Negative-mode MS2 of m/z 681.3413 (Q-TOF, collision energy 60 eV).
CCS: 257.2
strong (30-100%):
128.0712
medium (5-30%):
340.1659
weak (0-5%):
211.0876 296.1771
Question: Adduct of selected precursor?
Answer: [2M-H]-
Question: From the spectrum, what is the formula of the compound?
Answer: C19H23N3O3
Question: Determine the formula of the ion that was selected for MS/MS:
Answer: C38H45N6O6-
Question: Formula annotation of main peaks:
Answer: 340.1659 C19H22N3O3-, 128.0712 C6H10NO2-
Question: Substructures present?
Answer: carboxylic acid, amide, benzene ring, piperidine, pyrazole
Question: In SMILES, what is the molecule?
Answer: Cc1nn(-c2ccccc2)c(C)c1CC(=O)N1CCC(C(=O)O)CC1
